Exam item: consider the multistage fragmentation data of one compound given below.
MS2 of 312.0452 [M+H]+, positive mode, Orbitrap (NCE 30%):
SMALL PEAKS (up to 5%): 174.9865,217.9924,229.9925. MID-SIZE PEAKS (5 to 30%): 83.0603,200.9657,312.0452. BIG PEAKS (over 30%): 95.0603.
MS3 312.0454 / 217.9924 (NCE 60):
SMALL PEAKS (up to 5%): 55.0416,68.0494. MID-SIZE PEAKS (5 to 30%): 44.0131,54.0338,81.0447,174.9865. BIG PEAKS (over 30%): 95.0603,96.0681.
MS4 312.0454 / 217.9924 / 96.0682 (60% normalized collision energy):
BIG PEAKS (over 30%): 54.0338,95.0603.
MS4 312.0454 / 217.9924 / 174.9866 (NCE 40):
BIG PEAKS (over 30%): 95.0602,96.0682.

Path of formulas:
C11H15BrN5O+, minus C5H6N2 gives C6H9BrN3O+, minus CHBrNO gives C5H8N2+
C11H15BrN5O+, minus C5H6N2 gives C6H9BrN3O+, minus CHNO gives C5H8BrN2+
What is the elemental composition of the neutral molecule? C11H14BrN5O. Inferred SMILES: Cc1nn(C)c(C(=O)NCc2cnn(C)c2)c1Br.
